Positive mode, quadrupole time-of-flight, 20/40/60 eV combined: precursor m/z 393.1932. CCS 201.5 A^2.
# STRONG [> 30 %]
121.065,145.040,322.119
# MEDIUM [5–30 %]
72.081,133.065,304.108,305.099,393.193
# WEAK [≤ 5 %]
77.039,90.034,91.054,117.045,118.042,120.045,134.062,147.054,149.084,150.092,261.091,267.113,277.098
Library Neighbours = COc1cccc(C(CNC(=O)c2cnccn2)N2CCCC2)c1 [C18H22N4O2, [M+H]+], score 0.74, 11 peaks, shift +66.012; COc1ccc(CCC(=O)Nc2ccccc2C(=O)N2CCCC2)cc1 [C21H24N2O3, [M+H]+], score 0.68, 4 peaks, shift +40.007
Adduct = [M+H]+
Neutral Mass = 392.1848
Formula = C22H24N4O3
Fragments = 322.119 C18H16N3O3+, 145.040 C8H5N2O+, 121.065 C8H9O+
Smiles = COc1ccc(C(CNC(=O)c2nc3ccccc3c(=O)[nH]2)N2CCCC2)cc1
